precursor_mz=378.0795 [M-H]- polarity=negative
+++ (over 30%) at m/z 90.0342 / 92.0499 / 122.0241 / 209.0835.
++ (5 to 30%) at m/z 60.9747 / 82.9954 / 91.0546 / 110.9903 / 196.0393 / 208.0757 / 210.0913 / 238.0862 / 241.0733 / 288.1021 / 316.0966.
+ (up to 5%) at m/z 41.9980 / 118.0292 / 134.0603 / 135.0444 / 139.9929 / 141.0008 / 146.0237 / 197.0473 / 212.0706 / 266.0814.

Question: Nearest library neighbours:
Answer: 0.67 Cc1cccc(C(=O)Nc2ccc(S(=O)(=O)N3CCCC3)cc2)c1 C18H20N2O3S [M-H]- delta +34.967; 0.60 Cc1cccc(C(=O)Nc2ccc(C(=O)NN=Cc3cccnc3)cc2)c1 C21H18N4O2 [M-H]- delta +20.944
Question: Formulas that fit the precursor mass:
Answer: C14H11F6N5O (0.0 ppm), C13H16ClF2N5O4 (+2.3 ppm), C21H17NO4S (-2.8 ppm), C14H17N7O2S2 (-4.6 ppm); 71 CHNOPSFCl formulas within 5 ppm
Question: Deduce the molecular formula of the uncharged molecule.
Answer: C21H17NO4S
Question: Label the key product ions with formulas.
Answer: 92.0499 C6H6N-, 90.0342 C6H4N-, 82.9954 C4H3S-
Question: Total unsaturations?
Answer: 14
Question: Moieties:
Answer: ester; amide; ketone; benzene ring; thiophene
Question: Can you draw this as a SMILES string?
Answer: Cc1ccc(C(=O)Nc2cccc(C(=O)OCC(=O)c3cccs3)c2)cc1
Question: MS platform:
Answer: Orbitrap ID-X
Question: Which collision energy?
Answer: 60% (normalized)
